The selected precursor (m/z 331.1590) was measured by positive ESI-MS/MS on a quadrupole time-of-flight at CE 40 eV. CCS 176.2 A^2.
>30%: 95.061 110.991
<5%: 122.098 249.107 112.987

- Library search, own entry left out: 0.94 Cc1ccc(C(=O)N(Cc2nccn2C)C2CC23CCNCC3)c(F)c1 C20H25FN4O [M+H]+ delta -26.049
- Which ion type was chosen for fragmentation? [M+H]+
- Which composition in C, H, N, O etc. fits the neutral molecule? C17H22N4OS
- Give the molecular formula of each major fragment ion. 122.098 C8H12N+; 110.991 C5H3OS+; 95.061 C5H7N2+
- SMILES: Cn1ccnc1CN(C(=O)c1cccs1)C1CC12CCNCC2
